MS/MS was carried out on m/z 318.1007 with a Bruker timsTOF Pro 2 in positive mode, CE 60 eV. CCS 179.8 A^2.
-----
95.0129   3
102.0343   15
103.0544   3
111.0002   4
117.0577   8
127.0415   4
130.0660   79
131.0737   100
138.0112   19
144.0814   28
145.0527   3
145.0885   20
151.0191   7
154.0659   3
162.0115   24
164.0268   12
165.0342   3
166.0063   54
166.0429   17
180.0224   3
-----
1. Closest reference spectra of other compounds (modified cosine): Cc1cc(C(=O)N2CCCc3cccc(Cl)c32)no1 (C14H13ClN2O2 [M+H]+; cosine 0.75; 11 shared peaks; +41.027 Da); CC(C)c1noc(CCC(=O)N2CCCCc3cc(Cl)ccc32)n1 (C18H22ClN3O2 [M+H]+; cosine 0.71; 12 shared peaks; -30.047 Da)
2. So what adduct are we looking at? [M+H]+
3. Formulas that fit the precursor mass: C13H19NO6S (+0.4 ppm), C11H13F2N5O4 (-0.4 ppm), C16H16ClN3O2 (+1.0 ppm), C9H16ClN9S (-1.2 ppm), C11H16FN5O3S (-7.5 ppm); 55 CHNOPSFCl formulas within 10 ppm
4. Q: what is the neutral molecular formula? C16H16ClN3O2
5. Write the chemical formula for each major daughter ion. 166.0063 C8H5ClNO+; 131.0737 C9H9N+; 130.0660 C9H8N+
6. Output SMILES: Cn1nc(C(=O)N2CC(C)(C)c3c(Cl)cccc32)ccc1=O
